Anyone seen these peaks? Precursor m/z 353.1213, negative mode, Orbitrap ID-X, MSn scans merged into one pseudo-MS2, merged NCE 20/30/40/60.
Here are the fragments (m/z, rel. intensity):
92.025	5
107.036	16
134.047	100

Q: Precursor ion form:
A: [M+HCOO]-
Q: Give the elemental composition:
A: C12H16N6O4
Q: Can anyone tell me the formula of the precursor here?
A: C13H17N6O6-
Q: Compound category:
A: Nucleosides, nucleotides, and analogues > Purine nucleosides
Q: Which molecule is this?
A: N-ETHYL-5'-CARBOXAMIDO ADENOSINE
Q: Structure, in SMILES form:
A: n1cnc(N)c2ncn(C3OC(C(=O)NCC)C(O)C3O)c12
